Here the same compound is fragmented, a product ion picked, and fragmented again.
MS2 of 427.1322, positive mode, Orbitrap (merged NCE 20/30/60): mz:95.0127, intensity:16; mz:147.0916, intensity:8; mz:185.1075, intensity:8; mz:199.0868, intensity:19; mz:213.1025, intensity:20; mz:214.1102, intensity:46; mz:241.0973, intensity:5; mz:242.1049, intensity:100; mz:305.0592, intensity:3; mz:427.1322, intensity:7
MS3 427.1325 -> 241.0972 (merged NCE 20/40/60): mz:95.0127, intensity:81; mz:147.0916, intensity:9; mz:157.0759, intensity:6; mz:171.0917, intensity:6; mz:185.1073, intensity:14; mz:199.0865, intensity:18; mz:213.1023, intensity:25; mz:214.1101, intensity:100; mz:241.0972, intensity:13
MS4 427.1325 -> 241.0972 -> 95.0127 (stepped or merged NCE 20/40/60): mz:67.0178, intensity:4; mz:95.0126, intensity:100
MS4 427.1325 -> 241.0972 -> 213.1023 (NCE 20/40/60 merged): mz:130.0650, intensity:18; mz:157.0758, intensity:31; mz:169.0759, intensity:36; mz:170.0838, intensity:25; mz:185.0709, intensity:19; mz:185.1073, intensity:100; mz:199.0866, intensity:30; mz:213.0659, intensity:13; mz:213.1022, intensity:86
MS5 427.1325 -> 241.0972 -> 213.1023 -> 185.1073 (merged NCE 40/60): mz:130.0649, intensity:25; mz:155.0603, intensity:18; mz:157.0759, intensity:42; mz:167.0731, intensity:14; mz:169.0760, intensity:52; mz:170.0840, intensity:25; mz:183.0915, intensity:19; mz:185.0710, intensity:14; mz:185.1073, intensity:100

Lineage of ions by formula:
C22H23N2O5S+ -(C8H10O3S)-> C14H13N2O2+ -(C9H10N2)-> C5H3O2+
C22H23N2O5S+ -(C8H10O3S)-> C14H13N2O2+ -(CO)-> C13H13N2O+ -(CO)-> C12H13N2+
Question: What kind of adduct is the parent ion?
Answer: [M+H]+
Question: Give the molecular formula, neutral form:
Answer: C22H22N2O5S
Question: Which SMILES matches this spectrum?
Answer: COc1ccc(C)cc1S(=O)(=O)Nc1ccc2c(c1)N(C(=O)c1ccco1)CCC2
